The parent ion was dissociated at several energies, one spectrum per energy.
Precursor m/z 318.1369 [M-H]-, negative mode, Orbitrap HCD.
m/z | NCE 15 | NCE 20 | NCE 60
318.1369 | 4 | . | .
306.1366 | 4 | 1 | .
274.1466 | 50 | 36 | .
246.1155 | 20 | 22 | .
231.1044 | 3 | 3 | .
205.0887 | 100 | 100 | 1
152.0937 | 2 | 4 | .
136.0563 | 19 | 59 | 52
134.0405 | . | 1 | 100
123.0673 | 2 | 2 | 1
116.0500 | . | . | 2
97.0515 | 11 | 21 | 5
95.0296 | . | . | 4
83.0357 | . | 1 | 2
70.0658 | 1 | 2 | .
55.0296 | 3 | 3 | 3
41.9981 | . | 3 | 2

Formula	C15H18FN5O2
Smiles	Cn1cnnc1N1CCN(C(C(=O)O)c2ccc(F)cc2)CC1
